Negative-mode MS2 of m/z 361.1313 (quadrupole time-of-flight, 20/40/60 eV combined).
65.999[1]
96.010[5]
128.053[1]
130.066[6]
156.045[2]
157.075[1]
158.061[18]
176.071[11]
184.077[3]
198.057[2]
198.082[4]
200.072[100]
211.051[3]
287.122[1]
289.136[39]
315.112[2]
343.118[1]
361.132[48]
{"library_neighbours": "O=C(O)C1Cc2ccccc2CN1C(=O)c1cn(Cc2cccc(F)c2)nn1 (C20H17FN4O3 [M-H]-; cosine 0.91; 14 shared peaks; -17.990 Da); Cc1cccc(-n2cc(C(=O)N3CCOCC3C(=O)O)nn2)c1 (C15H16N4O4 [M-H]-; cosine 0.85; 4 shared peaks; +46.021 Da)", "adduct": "[M-H]-", "formula": "C20H18N4O3", "precursor_ion": "C20H17N4O3-", "smiles": "c1cccc(Cn2cc(C(=O)N3Cc4ccccc4CC3C(=O)O)nn2)c1"}
